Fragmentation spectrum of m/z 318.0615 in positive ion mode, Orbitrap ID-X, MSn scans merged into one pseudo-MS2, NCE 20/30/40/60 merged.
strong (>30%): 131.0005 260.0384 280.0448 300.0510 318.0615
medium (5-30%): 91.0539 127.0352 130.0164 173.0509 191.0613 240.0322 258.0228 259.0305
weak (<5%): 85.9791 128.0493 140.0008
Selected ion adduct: [M+H]+
Formula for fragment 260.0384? C13H8ClFN3+
Neutral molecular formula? C13H11ClF3N3O
How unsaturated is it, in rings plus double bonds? 8
Enter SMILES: OC(CNc1ncc(Cl)cn1)(c1ccccc1)C(F)(F)F
